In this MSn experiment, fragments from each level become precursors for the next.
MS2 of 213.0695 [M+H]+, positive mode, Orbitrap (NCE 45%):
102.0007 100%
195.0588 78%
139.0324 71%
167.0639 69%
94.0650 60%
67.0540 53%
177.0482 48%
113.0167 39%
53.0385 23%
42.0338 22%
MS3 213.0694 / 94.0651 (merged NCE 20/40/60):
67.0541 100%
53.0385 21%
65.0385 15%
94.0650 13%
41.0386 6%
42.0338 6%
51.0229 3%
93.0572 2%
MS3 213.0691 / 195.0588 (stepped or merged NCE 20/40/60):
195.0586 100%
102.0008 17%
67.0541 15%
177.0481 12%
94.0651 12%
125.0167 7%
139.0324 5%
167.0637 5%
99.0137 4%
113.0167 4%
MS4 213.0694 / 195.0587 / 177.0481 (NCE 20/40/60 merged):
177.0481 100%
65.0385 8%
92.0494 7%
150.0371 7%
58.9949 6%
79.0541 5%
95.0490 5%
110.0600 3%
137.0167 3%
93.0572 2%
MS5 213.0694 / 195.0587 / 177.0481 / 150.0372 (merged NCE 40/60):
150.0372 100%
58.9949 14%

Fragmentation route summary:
C9H13N2O2S+, minus C3H5NO2S gives C6H8N+
C9H13N2O2S+, minus H2O gives C9H11N2OS+, minus H2O gives C9H9N2S+, minus CHN gives C8H8NS+
FORMULA	C9H12N2O2S
SMILES	O=C(O)C1CCCN(c2nccs2)C1
